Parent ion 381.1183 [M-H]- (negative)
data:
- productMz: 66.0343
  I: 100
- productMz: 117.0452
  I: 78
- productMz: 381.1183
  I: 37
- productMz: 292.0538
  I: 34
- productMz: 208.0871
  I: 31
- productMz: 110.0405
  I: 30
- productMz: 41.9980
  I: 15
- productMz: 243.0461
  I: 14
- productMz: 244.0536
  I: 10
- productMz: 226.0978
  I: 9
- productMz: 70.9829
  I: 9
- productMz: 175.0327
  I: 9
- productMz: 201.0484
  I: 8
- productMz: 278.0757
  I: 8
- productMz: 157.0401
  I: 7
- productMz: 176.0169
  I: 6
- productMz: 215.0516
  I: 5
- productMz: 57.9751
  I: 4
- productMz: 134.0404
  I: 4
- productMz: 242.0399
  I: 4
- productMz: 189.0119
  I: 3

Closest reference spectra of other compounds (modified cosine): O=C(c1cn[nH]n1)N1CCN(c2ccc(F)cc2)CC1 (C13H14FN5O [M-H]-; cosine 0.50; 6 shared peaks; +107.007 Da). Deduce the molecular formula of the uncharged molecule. C20H19FN4OS. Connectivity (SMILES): O=C(c1csc(Nc2ccccc2)n1)N1CCN(c2ccccc2F)CC1. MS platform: Orbitrap ID-X. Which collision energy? 45% (normalized).
